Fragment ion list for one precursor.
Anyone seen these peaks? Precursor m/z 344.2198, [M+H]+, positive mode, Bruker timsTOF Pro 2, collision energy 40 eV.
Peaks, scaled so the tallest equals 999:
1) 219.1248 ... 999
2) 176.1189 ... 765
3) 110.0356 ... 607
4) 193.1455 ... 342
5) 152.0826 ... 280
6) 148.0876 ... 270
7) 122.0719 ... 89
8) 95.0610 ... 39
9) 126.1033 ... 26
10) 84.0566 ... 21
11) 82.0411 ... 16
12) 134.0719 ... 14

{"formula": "C17H25N7O", "smiles": "Cc1ccc(N2CCCC(NC(=O)Nc3ccn(C(C)C)n3)C2)nn1"}
